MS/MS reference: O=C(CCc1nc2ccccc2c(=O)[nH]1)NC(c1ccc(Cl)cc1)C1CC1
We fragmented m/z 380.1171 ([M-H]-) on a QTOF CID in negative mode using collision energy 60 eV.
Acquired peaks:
Ion m/z,I,ion
116.038,6,C7H4N2-
144.034,3,
145.041,3,C8H5N2O-
158.049,19,
159.056,3,C9H7N2O-
171.056,100,C10H7N2O-
173.072,15,C10H9N2O-
199.050,3,C11H7N2O2-
